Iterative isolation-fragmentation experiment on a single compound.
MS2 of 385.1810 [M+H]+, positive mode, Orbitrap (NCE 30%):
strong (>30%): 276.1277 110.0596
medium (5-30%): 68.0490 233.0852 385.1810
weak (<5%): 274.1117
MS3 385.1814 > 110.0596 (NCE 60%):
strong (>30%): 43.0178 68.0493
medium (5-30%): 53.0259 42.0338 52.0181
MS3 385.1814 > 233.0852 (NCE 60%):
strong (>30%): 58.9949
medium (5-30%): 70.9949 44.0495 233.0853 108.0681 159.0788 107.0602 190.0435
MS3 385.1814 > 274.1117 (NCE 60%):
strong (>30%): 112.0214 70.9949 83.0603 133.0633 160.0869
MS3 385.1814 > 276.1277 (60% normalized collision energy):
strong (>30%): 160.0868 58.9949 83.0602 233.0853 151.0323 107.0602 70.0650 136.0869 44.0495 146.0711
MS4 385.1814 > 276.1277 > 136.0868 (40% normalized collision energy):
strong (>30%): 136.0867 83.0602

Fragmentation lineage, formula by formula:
C19H25N6OS+ -(C13H17N5S)-> C6H8NO+
C19H25N6OS+ -(C8H12N2O)-> C11H13N4S+
C19H25N6OS+ -(C6H9NO)-> C13H16N5S+
C19H25N6OS+ -(C6H7NO)-> C13H18N5S+ -(C6H8N2S)-> C7H10N3+
Q: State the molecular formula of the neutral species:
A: C19H24N6OS
Q: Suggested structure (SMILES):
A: Cc1nc(C)c(-c2ccc(N3CCN(Cc4c(C)noc4C)CC3)nn2)s1
